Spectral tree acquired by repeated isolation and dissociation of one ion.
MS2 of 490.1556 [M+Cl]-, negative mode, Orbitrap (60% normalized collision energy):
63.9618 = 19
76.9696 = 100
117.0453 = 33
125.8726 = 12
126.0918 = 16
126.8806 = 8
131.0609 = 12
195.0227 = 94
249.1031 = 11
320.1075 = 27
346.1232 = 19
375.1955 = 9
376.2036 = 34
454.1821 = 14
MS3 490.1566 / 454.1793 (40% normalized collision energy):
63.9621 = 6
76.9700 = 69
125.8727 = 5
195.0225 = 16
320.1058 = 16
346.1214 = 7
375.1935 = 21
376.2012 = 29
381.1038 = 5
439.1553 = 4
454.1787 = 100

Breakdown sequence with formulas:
C24H29ClN3O4S-, minus ClH gives C24H28N3O4S-
Question: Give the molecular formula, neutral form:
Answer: C24H29N3O4S
Question: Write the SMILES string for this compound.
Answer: c1ccc(C2=NN(C(=O)C3CCCCC3)C(c3ccc(OC)cc3)C2)cc1NS(C)(=O)=O
